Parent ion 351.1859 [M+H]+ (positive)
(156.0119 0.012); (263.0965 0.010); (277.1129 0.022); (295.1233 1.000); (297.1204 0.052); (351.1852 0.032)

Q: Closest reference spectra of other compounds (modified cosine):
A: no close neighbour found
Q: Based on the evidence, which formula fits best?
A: C17H26N4O2S
Q: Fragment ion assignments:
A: 295.1233 C13H19N4O2S+
Q: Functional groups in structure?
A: amide, methoxy, pyrazole, thiazole
Q: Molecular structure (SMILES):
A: COCc1nc(C(=O)Nc2cc(C(C)(C)C)nn2C(C)(C)C)cs1
Q: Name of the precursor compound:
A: N-(1,3-di-tert-butyl-1H-pyrazol-5-yl)-2-(methoxymethyl)-1,3-thiazole-4-carboxamide
Q: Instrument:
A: Bruker timsTOF Pro 2
Q: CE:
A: 20 eV
Q: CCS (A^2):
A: 190.8
